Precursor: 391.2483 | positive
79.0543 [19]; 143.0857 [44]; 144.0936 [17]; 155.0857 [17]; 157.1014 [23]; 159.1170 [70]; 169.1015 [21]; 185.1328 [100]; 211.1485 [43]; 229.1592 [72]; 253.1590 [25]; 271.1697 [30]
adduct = [M+H]+
formula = C23H34O5
precursor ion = C23H35O5+
class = Organoheterocyclic compounds > Lactones > Delta valerolactones
np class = Polyketides; Cyclic polyketides
smiles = O(C(=O)C(C)CC)C1CCC=C2C=CC(C)C(CCC3CC(O)CC(=O)O3)C21
name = Mevastatin
instrument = Orbitrap ID-X
collision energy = NCE 15/20/60 merged
